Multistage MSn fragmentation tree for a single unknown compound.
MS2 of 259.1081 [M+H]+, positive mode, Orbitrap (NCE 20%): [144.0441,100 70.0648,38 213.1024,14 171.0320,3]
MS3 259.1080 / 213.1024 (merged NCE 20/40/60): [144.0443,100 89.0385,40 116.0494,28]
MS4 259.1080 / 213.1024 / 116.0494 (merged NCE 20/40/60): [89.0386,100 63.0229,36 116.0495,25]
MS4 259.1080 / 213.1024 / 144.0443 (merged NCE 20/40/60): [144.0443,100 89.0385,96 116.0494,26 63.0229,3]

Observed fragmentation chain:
C14H15N2O3+, minus CH2O2 gives C13H13N2O+, minus C5H7NO gives C8H6N+
C14H15N2O3+, minus CH2O2 gives C13H13N2O+, minus C4H7N gives C9H6NO+
Question: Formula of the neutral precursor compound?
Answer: C14H14N2O3
Question: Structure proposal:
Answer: O=C(NC1(C(=O)O)CCC1)c1cc2ccccc2[nH]1
